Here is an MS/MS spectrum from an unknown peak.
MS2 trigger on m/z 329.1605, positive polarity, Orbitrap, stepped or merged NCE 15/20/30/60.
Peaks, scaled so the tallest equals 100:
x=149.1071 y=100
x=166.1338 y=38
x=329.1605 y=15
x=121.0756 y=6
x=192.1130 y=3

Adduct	[M+H]+
Formula	C17H20N4O3
Smiles	Cn1nc(CNC(=O)Nc2ccc3c(c2)OCO3)c2c1CCCC2
